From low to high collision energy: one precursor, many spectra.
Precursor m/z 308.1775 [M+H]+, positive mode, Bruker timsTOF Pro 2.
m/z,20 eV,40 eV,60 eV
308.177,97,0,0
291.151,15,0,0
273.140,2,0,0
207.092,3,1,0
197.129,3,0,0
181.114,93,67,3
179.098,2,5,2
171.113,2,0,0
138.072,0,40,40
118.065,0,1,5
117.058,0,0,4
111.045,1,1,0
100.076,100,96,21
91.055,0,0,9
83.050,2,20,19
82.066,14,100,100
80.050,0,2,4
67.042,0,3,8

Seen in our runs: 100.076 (C5H10NO+) tops the low-energy scan, 82.066 (C5H8N+) tops the high-energy scan.
{"fragments": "291.151 C16H20FN2O2+; 181.114 C10H14FN2+; 138.072 C8H9FN+; 100.076 C5H10NO+; 83.050 C5H7O+; 82.066 C5H8N+", "formula": "C16H22FN3O2", "smiles": "OC1CCC(N)(C(=O)N2CCN(c3ccccc3F)CC2)C1"}
